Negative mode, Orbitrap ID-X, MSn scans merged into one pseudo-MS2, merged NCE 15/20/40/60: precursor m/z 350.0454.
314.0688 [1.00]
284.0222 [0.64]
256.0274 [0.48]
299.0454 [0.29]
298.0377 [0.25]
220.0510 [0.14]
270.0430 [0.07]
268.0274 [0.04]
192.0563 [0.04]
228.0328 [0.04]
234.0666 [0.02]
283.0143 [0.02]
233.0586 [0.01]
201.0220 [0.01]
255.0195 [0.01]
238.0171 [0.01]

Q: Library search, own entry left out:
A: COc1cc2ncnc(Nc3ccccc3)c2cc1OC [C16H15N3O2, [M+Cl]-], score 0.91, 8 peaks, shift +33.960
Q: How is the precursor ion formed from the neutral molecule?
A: [M+Cl]-
Q: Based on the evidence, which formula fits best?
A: C16H14ClN3O2
Q: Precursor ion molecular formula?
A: C16H14Cl2N3O2-
Q: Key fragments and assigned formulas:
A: 314.0688 C16H13ClN3O2-; 284.0222 C14H7ClN3O2-; 256.0274 C13H7ClN3O-
Q: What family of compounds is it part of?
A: Benzodiazines
Q: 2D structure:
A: COc1cc2ncnc(Nc3cccc(Cl)c3)c2cc1OC
Q: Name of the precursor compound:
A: Tyrphostin
